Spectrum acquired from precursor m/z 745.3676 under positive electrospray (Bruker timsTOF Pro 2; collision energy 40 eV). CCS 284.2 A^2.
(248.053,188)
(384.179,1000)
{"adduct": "[2M+Na]+", "formula": "C20H27NO5", "groups": "ester, amide, methoxy, benzene ring", "smiles": "COc1cc(C(=O)OC2CC3CC(C2C)C3(C)C)ccc1OCC(N)=O", "name": "2,6,6-trimethylbicyclo[3.1.1]heptan-3-yl 4-(carbamoylmethoxy)-3-methoxybenzoate"}
